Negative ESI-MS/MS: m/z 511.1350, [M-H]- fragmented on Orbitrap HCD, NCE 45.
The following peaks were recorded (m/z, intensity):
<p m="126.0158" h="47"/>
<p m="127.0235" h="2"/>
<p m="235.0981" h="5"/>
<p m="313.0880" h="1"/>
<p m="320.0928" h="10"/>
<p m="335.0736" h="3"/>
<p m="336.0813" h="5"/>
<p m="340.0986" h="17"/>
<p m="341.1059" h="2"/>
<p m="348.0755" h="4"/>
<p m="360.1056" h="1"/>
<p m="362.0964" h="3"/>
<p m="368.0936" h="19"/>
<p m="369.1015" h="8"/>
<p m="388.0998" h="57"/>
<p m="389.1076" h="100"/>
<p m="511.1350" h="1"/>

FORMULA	C24H22F2N6O3S
GROUPS	ketone; aniline nitrogen; sulfonamide; benzene ring; pyridine; pyrimidine; aryl fluoride
SMILES	CCN(C)S(=O)(=O)Nc1ccc(F)c(C(=O)c2c[nH]c3ncc(-c4cnc(C5CC5)nc4)cc23)c1F
